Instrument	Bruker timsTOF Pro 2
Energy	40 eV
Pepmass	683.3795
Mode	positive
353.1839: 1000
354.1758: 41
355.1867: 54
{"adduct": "[2M+Na]+", "formula": "C19H26N2O3", "precursor_ion": "C38H52N4NaO6+", "fragments": "353.1839 C19H26N2NaO3+"}
